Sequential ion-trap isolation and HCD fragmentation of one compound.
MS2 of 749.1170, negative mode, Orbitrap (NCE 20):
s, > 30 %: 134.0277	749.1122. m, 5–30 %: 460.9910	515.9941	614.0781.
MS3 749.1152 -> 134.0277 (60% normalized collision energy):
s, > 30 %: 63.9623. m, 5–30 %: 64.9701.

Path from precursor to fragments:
C33H30Cl2F3N6O3S2- -(C29H22Cl2F3N5OS)-> C4H8NO2S-
Adduct: [M-H]-
Assigned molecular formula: C33H31Cl2F3N6O3S2
Structure, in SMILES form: O=C(NN1CCCCC1)c1nn(-c2ccc(Cl)cc2Cl)c(-c2ccc(C#Cc3ccc(C(F)(F)F)cc3)s2)c1CNS(=O)(=O)N1CCCC1
Best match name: CB1-IN-1
